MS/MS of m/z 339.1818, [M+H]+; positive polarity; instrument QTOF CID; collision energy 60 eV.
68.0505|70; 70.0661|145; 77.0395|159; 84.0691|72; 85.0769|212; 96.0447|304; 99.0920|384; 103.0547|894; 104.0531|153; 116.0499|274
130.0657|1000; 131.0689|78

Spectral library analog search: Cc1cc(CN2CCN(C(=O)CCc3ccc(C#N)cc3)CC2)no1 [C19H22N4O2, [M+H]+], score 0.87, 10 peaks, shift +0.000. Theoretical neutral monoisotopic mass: 338.1743. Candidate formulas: C19H22N4O2 (+0.7 ppm), C14H22F4N4O (+4.6 ppm), C12H27FN6S2 (+6.7 ppm), C11H27ClN8S (-6.7 ppm), C16H32ClO3P (-9.6 ppm); 38 CHNOPSFCl formulas within 10 ppm. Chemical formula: C19H22N4O2. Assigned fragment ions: 130.0657 C9H8N+; 116.0499 C8H6N+; 103.0547 C8H7+; 99.0920 C5H11N2+; 96.0447 C5H6NO+; 85.0769 C4H9N2+; 77.0395 C6H5+; 70.0661 C4H8N+. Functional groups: amide, tertiary amine, nitrile, benzene ring, piperazine. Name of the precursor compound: 4-(3-{4-[(3-methyl-1,2-oxazol-5-yl)methyl]piperazin-1-yl}-3-oxopropyl)benzonitrile. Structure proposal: Cc1cc(CN2CCN(C(=O)CCc3ccc(C#N)cc3)CC2)on1.
